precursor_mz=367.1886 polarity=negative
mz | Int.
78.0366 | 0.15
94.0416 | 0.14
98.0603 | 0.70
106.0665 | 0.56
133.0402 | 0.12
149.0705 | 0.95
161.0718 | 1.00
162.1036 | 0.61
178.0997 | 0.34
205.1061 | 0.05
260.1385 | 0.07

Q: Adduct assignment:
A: [M-H]-
Q: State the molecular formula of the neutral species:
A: C19H24N6O2
Q: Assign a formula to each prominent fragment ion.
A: 162.1036 C9H12N3-, 161.0718 C9H9N2O-, 149.0705 C8H9N2O-, 106.0665 C7H8N-, 98.0603 C5H8NO-
Q: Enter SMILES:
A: O=C(CCNC(=O)C1CCCN(c2ncccn2)C1)NCc1cccnc1
Q: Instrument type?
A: Bruker timsTOF Pro 2
Q: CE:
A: 40 eV
Q: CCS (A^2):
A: 194.0
